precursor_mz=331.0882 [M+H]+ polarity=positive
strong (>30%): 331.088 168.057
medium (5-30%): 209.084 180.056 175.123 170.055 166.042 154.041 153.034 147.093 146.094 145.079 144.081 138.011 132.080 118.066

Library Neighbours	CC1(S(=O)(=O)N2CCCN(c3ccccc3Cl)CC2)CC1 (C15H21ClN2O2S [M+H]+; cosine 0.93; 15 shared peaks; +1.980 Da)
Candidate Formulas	C12H13ClF2N6O (+0.5 ppm), C14H19ClN2O3S (+1.3 ppm), C9H14ClF3N6O2 (-2.9 ppm), C10H17F2N2O6P (+5.1 ppm); 84 CHNOPSFCl formulas within 10 ppm
Formula	C14H19ClN2O3S
Precursor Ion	C14H20ClN2O3S+
Smiles	O=S(=O)(C1COC1)N1CCCN(c2ccccc2Cl)CC1
Instrument	Bruker timsTOF Pro 2
Collision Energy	stepped 20/40/60 eV
Ccs	167.6
